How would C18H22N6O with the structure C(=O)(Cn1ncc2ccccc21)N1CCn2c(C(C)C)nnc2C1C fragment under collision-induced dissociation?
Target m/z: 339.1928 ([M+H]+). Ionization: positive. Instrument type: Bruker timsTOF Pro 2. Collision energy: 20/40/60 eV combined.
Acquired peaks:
77.039=9 [C6H5+]  96.056=2 [C4H6N3+]  103.055=12  104.051=8  122.072=6 [C6H8N3+]  123.079=6  131.061=87 [C8H7N2+]  138.103=22 [C7H12N3+]  165.114=5 [C8H13N4+]  179.130=3 [C9H15N4+]  180.137=6  202.098=13 [C11H12N3O+]  339.194=100 [C18H23N6O+]
Ion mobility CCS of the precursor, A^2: 176.8
